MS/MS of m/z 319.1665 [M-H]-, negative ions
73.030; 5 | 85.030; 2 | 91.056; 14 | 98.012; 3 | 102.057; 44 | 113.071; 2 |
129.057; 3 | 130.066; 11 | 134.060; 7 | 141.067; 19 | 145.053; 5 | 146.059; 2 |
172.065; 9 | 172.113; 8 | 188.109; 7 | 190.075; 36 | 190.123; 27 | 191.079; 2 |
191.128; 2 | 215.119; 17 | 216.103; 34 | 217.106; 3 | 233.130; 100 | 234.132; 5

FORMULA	C17H24N2O4
SMILES	Cc1cccc(C(=O)NC(C(=O)NCC(C)C(=O)O)C(C)C)c1
INSTRUMENT	Bruker timsTOF Pro 2
COLLISION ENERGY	40 eV
CCS	178.4
